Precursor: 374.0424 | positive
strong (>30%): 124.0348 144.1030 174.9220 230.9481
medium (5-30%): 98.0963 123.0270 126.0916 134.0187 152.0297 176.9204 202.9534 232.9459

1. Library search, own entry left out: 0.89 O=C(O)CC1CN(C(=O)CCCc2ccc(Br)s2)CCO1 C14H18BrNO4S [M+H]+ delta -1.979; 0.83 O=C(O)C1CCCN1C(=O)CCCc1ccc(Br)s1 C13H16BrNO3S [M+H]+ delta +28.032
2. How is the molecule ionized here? [M+H]+
3. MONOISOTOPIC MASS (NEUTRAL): 373.0347
4. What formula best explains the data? C15H20BrNO3S
5. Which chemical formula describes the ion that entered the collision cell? C15H21BrNO3S+
6. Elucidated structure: CC(CN(C(=O)CCCc1ccc(Br)s1)C1CC1)C(=O)O
7. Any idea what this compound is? 3-[4-(5-bromothiophen-2-yl)-N-cyclopropylbutanamido]-2-methylpropanoic acid
8. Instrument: Bruker timsTOF Pro 2
9. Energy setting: 40 eV
10. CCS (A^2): 169.7
